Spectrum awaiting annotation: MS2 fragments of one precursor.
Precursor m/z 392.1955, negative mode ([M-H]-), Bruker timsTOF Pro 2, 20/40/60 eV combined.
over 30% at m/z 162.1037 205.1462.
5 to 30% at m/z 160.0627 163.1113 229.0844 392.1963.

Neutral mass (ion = [M-H]-): 392.1955 + 1.0073 = 393.2028 Da.
60 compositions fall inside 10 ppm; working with C19H23N9O (+0.6 ppm; RDBE 13).
Fragment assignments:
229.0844 C10H9N6O-, loss of C9H13N3
205.1462 C11H17N4-, loss of C8H5N5O
162.1037 C9H12N3-, loss of C10H10N6O
160.0627 C7H6N5-, loss of C12H16N4O
Which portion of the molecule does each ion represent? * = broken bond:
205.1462 *N1CCn2c(C3CCCC3)nnc2C1C
160.0627 *Nc1cnn(-c2ncccn2)c1
It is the C19H23N9O compound drawn as CC1c2nnc(C3CCCC3)n2CCN1C(=O)Nc1cnn(-c2ncccn2)c1.
